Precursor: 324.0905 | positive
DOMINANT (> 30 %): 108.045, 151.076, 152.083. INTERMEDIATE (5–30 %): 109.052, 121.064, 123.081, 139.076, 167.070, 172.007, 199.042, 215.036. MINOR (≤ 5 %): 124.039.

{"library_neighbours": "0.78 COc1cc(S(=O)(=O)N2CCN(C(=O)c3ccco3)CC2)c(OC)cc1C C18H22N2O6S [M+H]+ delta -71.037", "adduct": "[M+H]+", "neutral_mass": "323.0827", "candidate_formulas": "C15H17NO5S (+1.5 ppm), C17H19Cl2NO (-3.5 ppm), C14H18N3O2PS (-7.8 ppm); 66 CHNOPSFCl formulas within 10 ppm", "formula": "C15H17NO5S", "fragments": "152.083 C9H12O2+, 151.076 C9H11O2+, 108.045 C6H6NO+", "smiles": "c1c(OC)c(C)cc(OC)c1S(=O)(=O)Nc1ccccc1O", "instrument": "Bruker timsTOF Pro 2", "collision_energy": "20 eV", "ccs": "173.4"}
